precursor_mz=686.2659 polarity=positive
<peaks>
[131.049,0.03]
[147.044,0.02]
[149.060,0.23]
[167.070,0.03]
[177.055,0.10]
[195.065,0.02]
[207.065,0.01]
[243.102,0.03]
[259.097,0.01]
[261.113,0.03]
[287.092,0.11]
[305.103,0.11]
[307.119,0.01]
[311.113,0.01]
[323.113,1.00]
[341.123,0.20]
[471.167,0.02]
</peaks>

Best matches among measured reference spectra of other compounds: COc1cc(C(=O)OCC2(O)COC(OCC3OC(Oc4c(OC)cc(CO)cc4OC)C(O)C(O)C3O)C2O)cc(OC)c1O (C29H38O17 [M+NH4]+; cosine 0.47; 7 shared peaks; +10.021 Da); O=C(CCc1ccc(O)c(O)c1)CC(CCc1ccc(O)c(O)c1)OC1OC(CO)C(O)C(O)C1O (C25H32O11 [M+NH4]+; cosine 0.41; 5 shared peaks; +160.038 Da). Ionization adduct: [M+NH4]+. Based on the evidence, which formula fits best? C31H40O16. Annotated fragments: 341.123 C16H21O8+; 323.113 C16H19O7+; 149.060 C9H9O2+. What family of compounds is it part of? Lipids and lipid-like molecules > Prenol lipids > Terpene glycosides. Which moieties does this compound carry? ester, phenol, alcohol, methoxy, glycoside, benzene ring. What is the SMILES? COc1ccc(C=CC(=O)OC2C(C)OC(OC3C=C(CO)C4C(OC5OC(CO)C(O)C(O)C5O)OC=CC34)C(O)C2O)cc1O. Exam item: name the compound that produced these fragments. Scropheanoside I. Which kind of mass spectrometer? Orbitrap ID-X. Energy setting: NCE 15.
